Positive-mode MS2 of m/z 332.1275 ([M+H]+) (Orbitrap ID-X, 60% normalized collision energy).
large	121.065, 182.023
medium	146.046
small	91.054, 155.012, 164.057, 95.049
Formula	C16H18ClN5O
Smiles	COc1ccc(CNc2nc(Cl)nc3c2ncn3C(C)C)cc1
